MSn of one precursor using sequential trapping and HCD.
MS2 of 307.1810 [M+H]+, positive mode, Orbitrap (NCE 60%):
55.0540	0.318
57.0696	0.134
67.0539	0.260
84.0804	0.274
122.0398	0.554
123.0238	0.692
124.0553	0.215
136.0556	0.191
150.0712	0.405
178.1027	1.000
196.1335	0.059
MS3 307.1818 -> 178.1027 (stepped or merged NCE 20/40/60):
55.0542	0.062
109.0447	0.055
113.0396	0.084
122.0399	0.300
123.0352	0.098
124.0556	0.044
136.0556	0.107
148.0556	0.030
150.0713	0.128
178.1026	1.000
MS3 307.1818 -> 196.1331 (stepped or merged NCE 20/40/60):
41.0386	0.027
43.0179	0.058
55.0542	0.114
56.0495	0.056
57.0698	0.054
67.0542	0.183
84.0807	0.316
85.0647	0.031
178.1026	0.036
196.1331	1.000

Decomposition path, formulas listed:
C17H24FN2O2+ -(C6H11NO2)-> C11H13FN+
C17H24FN2O2+ -(C6H6FN)-> C11H18NO2+
Suggest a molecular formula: C17H23FN2O2
What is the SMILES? O=C(NC1CCCN(c2ccccc2F)C1)C1CCOCC1
